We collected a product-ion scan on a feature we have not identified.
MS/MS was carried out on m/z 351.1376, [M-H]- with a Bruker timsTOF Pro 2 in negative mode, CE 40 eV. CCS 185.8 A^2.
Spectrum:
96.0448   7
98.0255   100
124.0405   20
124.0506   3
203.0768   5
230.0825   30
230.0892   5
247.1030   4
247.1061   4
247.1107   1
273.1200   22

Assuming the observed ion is [M-H]-, M is 351.1376 + 1.0073 = 352.1449 Da.
Accurate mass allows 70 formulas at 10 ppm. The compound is C17H24N2O4S (-2.3 ppm, 7 rings plus double bonds).
How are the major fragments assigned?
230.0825 C13H12NO3-, loss of C4H11NOS
124.0405 C6H6NO2-, loss of C11H17NO2S
98.0255 C4H4NO2-, loss of C13H19NO2S
96.0448 C5H6NO-, loss of C12H17NO3S
Here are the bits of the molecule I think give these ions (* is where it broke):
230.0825 *C(=O)C1CC(=O)N(Cc2ccc(OC)cc2)C1
124.0405 *CN1CC(C(*)=O)CC1=O
96.0448 *CN1CC(*)CC1=O
Identified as N-(1-methanesulfinylpropan-2-yl)-1-[(4-methoxyphenyl)methyl]-5-oxopyrrolidine-3-carboxamide (C17H24N2O4S); SMILES: COc1ccc(CN2CC(C(=O)NC(C)CS(C)=O)CC2=O)cc1
